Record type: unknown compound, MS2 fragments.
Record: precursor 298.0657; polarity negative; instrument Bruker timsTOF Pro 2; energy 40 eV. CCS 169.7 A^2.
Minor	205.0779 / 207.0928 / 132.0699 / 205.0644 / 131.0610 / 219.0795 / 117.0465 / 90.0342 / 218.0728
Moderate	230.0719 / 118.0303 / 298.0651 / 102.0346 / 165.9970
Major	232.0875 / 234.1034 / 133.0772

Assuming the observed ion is [M-H]-, M is 298.0657 + 1.0073 = 299.0730 Da.
Neutral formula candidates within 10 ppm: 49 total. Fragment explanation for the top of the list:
C15H13N3O2S +0.4 ppm, 99%
C7H14F5N3O2S +1.0 ppm, 92%
C12H14FN3O3S -3.4 ppm, 99%
C7H12ClF2N7O2 +6.9 ppm, 63%
Tied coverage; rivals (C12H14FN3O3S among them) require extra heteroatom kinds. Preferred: C15H13N3O2S, +0.4 ppm, RDBE 11.
Reading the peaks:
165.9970 C7H4NO2S-, loss of C8H8N2
133.0772 C8H9N2-, loss of C7H3NO2S
132.0699 C8H8N2-, loss of C7H4NO2S
102.0346 C7H4N-, loss of C8H8N2O2S
Substructures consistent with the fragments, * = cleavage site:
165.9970 *S(=O)(=O)c1cccc(C#N)c1
133.0772 *Nc1ccc2c(c1)CCN2
132.0699 *Nc1ccc2c(c1)CCN2
102.0346 *c1cccc(C#N)c1
Match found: C15H13N3O2S / N#Cc1cccc(S(=O)(=O)Nc2ccc3c(c2)CCN3)c1
